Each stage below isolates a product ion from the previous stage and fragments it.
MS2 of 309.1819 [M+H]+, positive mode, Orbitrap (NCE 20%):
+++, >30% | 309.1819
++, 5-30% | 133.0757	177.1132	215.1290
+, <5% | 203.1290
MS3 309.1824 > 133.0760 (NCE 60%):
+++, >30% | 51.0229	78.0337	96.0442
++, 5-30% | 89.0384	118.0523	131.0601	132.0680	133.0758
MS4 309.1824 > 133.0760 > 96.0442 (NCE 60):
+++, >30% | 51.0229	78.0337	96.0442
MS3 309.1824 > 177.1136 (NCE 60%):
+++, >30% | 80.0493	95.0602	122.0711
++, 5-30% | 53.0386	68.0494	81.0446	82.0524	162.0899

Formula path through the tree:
C17H21N6+ -(C9H12N4)-> C8H9N2+
C17H21N6+ -(C8H8N2)-> C9H13N4+
Predicted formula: C17H20N6
What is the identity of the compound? N-{2,5-dimethylpyrazolo[1,5-a]pyrimidin-7-yl}-N-methyl-1-(pyridin-2-yl)azetidin-3-amine
What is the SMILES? Cc1cc(N(C)C2CN(c3ccccn3)C2)n2nc(C)cc2n1
